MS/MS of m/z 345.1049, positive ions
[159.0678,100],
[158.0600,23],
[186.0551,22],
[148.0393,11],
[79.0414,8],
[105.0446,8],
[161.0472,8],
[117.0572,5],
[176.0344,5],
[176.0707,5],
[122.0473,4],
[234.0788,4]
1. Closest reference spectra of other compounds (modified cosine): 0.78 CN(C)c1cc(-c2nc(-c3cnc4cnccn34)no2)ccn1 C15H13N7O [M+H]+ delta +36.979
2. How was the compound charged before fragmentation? [M+H]+
3. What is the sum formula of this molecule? C18H14F2N2O3
4. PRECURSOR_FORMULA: C18H15F2N2O3+
5. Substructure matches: amide; methoxy; benzene ring; pyridine
6. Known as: N-[3-(difluoromethoxy)phenyl]-6-methoxyquinoline-4-carboxamide
7. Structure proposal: COc1ccc2nccc(C(=O)Nc3cccc(OC(F)F)c3)c2c1
8. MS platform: Orbitrap ID-X
9. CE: 60% (normalized)
